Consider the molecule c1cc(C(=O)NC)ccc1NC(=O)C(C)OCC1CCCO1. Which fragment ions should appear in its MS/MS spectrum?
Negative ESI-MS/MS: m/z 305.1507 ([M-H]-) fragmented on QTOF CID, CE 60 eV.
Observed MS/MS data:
92.051 <1.000> C6H6N-
118.031 <0.129> C7H4NO-
144.044 <0.029>
149.073 <0.069> C8H9N2O-
173.073 <0.112> C10H9N2O-
Collision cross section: 182.2
